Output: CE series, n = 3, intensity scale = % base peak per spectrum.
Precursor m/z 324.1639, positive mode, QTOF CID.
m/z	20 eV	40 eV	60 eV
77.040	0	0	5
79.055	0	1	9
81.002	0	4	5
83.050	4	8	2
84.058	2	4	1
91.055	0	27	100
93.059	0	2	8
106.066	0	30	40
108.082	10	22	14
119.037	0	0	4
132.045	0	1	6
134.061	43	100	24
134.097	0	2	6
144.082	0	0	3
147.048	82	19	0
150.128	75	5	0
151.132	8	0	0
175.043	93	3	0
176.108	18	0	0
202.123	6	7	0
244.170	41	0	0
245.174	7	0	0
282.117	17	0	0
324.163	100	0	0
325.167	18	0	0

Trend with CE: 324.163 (C17H26NO3S+) dominant early, 91.055 (C7H7+) dominant late.
1. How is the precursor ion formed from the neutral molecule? [M+H]+
2. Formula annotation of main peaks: 282.117 C14H20NO3S+; 244.170 C16H22NO+; 176.108 C11H14NO+; 175.043 C7H11O3S+; 150.128 C10H16N+; 147.048 C6H11O2S+; 134.061 C8H8NO+; 108.082 C7H10N+
3. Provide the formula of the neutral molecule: C17H25NO3S
4. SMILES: Cc1ccccc1N(C(=O)CC1(CS(C)(=O)=O)CC1)C(C)C
